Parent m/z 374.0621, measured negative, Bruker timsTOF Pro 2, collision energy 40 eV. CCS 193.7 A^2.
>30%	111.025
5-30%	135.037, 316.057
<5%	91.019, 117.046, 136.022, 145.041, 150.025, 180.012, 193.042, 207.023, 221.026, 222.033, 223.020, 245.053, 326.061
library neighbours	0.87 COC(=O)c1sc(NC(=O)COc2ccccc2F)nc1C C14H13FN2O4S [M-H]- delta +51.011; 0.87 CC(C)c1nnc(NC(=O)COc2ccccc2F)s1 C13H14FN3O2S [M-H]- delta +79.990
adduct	[M-H]-
formula	C17H14FN3O4S
fragments	316.057 C15H11FN3O2S-; 111.025 C6H4FO-; 91.019 C6H3O-
smiles	Cc1oc(C(N)=O)cc1-c1csc(NC(=O)COc2ccccc2F)n1
name	4-{2-[2-(2-fluorophenoxy)acetamido]-1,3-thiazol-4-yl}-5-methylfuran-2-carboxamide
